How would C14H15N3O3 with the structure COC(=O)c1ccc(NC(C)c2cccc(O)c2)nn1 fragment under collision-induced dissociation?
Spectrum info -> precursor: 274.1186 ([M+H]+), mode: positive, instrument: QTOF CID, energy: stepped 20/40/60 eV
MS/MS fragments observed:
+++ (> 30 %): 77.0393 [C6H5+]	103.0547 [C8H7+]	121.0652 [C8H9O+]	122.0353 [C5H4N3O+]	154.0615 [C6H8N3O2+] | ++ (5–30 %): 67.0298	91.0549 [C7H7+]	93.0705 [C7H9+]	94.0407 [C4H4N3+]	242.0928 [C13H12N3O2+]	274.1195 [C14H16N3O3+] | + (≤ 5 %): 260.1036 [C13H14N3O3+]
